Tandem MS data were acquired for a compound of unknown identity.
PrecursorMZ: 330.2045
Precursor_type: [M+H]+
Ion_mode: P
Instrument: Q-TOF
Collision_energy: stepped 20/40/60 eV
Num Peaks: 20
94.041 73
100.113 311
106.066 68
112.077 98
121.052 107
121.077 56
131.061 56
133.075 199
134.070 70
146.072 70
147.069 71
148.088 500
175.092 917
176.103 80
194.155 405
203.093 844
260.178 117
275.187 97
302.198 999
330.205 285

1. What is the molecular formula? C16H23N7O
2. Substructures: amide, aniline nitrogen, piperidine
3. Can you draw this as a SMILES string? CC1CCCCN1C(=O)C1CCN(c2cncc3nnnn23)CC1
